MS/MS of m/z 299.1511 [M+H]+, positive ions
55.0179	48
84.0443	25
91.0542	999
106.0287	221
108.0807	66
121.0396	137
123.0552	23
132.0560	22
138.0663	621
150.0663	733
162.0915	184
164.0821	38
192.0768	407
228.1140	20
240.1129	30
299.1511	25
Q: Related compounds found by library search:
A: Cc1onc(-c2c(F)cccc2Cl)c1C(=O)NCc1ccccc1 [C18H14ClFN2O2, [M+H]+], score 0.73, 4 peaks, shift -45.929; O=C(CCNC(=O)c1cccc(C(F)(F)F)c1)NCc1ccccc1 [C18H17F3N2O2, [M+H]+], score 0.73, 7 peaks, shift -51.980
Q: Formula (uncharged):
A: C16H18N4O2
Q: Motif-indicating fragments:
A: 91.0542 = benzyl/tropylium
Q: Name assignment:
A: Nialamide
Q: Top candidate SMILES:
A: O=C(CCNNC(=O)c1ccncc1)NCc1ccccc1
Q: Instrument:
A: Orbitrap ID-X
Q: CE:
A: 30% (normalized)
